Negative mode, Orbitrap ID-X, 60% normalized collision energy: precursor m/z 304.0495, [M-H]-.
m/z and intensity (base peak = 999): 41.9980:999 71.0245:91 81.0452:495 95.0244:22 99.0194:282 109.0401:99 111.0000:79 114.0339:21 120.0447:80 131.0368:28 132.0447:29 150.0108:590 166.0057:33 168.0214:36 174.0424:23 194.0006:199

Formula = C14H12ClN3O3
Fragments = 194.0006 C9H5ClNO2-, 109.0401 C5H5N2O-, 99.0194 C3H3N2O2-, 81.0452 C4H5N2-, 41.9980 CNO-
Smiles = O=C(CNC(=O)c1ccc(Cl)cc1)NN=Cc1ccoc1
